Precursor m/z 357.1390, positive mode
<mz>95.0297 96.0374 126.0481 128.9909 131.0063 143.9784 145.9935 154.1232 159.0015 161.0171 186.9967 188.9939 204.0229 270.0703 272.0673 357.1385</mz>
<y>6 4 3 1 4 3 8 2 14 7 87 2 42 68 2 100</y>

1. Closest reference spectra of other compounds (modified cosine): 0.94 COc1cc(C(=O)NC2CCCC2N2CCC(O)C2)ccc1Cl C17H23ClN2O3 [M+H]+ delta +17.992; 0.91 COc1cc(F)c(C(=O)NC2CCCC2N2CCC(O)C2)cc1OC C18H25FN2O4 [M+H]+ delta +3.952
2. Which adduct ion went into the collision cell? [M+H]+
3. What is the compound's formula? C17H22ClFN2O3
4. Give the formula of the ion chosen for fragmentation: C17H23ClFN2O3+
5. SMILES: C1CC(NC(=O)c2cc(OC)cc(Cl)c2F)C(N2CCC(O)C2)C1
6. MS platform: Bruker timsTOF Pro 2
7. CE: 20/40/60 eV combined
8. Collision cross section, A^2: 183.0
